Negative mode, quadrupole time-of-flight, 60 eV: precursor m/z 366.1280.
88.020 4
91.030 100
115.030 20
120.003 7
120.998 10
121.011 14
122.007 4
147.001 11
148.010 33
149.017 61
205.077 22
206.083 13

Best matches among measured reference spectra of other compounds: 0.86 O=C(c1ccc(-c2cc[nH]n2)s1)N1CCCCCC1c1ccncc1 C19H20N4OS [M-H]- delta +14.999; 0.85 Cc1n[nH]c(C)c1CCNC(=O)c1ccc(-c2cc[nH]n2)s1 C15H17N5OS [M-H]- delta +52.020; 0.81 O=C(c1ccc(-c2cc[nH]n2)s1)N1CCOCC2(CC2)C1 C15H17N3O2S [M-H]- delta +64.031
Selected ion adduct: [M-H]-
Chemical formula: C20H21N3O2S
Annotation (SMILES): O=C(c1ccc(-c2cc[nH]n2)s1)N(Cc1ccccc1)CC1(CO)CC1
